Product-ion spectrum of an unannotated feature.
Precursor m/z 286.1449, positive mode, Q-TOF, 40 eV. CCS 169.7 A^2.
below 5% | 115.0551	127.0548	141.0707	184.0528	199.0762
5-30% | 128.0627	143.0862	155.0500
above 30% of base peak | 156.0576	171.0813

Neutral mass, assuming [M+H]+: 286.1449 - 1.0073 = 285.1376 Da.
Candidates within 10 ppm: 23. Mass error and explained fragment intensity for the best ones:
C8H21FN5O3P +3.6 ppm, 71%
C17H19NO3 +4.0 ppm, 100%
C8H24N5O2PS -4.2 ppm, 71%
C11H20N5O2P +7.6 ppm, 69%
C10H16FN7O2 +9.4 ppm, 98%
Coverage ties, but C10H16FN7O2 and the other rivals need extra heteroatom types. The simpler C17H19NO3 is right (+4.0 ppm; RDBE 9).
Taking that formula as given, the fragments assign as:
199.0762 C13H11O2+, loss of C4H9NO
171.0813 C12H11O+, loss of C5H9NO2
156.0576 C11H8O+, loss of C6H12NO2
155.0500 C11H7O+, loss of C6H13NO2
143.0862 C11H11+, loss of C6H9NO3
141.0707 C11H9+, loss of C6H11NO3
128.0627 C10H8+, loss of C7H12NO3
127.0548 C10H7+, loss of C7H13NO3
What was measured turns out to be COC(=O)C(NC1CCOC1)c1ccc2ccccc2c1, i.e. C17H19NO3.
Note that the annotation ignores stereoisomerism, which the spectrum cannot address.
